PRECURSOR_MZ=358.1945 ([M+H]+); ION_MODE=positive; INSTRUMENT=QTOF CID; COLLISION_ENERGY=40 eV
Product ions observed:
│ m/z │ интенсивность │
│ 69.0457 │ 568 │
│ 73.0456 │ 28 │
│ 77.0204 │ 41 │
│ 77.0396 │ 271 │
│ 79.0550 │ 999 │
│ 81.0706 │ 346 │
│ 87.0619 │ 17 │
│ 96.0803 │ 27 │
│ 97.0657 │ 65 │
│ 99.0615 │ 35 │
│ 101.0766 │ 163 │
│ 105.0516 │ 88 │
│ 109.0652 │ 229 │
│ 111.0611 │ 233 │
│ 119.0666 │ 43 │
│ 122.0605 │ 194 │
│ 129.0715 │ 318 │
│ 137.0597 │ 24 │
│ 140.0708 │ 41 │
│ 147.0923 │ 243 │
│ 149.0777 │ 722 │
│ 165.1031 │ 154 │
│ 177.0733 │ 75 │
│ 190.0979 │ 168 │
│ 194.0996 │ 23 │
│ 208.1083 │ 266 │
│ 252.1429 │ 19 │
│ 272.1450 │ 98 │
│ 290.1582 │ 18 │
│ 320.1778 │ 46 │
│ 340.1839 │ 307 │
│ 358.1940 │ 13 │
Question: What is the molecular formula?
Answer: C17H25F2N3O3
Question: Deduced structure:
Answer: CC(F)(F)C1(C(=O)NC2CC(Cn3cccn3)CC2O)CCOCC1
